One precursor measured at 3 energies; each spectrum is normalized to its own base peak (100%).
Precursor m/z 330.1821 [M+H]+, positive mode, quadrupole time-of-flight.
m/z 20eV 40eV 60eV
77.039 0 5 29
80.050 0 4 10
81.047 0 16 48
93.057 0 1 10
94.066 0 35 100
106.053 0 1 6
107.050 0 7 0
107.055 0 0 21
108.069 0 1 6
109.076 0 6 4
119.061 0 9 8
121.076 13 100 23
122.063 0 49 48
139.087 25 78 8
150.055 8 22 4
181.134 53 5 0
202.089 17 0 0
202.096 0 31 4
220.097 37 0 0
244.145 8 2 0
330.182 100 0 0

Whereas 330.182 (C18H24N3O3+) is the most intense fragment under gentle conditions, 94.066 (C6H8N+) prevails under harsh ones.
{"fragments": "220.097 C12H14NO3+, 202.089 C12H12NO2+, 181.134 C10H17N2O+, 150.055 C8H8NO2+, 139.087 C7H11N2O+, 121.076 C7H9N2+, 94.066 C6H8N+, 81.047 C4H5N2+", "formula": "C18H23N3O3", "smiles": "Cc1ccc(O)c(NC(=O)C2CCOC2c2cnn(C(C)C)c2)c1"}
